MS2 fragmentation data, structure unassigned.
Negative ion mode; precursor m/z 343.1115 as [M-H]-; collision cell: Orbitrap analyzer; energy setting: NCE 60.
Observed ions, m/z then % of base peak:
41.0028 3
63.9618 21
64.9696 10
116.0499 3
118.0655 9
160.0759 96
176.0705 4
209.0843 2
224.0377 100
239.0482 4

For [M-H]- the neutral molecule weighs 343.1115 + 1.0073 = 344.1188.
44 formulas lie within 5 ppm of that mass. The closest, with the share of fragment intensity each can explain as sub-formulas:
C10H16N8O6 -1.5 ppm, 87%
C18H20N2O3S -2.0 ppm, 99%
C9H22FN6O3PS -2.3 ppm, 98%
Equal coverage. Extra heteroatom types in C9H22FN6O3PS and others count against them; C18H20N2O3S stands (-2.0 ppm, RDBE 10).
Product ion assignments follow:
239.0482 C10H11N2O3S-, loss of C8H8
224.0377 C10H10NO3S-, loss of C8H9N
160.0759 C10H10NO-, loss of C8H9NO2S
118.0655 C8H8N-, loss of C10H11NO3S
116.0499 C8H6N-, loss of C10H13NO3S
64.9696 HO2S-, loss of C18H18N2O
63.9618 O2S-, loss of C18H19N2O
41.0028 C2HO-, loss of C16H18N2O2S
Substructures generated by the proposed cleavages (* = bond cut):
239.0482 *NS(=O)(=O)c1ccc2c(c1)CCN2C(C)=O
224.0377 *S(=O)(=O)c1ccc2c(c1)CCN2C(C)=O
160.0759 *c1ccc2c(c1)CCN2C(C)=O
118.0655 *NC(C)c1ccccc1
Formula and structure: C18H20N2O3S; CC(=O)N1CCc2cc(S(=O)(=O)NC(C)c3ccccc3)ccc21
